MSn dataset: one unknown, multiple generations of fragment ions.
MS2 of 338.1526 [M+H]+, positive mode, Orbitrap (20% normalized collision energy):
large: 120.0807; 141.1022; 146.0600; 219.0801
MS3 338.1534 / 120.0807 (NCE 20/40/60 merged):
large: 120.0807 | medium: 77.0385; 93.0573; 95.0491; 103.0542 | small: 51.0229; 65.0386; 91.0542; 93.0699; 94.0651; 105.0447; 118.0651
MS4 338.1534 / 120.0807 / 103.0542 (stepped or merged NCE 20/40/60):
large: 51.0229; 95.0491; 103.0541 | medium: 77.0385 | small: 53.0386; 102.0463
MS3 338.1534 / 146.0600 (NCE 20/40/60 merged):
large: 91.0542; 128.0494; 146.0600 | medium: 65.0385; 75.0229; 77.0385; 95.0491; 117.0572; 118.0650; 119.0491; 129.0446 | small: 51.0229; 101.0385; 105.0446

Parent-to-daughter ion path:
C16H24N3O3S+, minus C8H14N2O3S gives C8H10N+, minus H3N gives C8H7+
C16H24N3O3S+, minus C7H16N2O2S gives C9H8NO+
{"formula": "C16H23N3O3S", "smiles": "CS(=O)(=O)NCC1CCCCN1C(=O)N1CCc2ccccc21"}
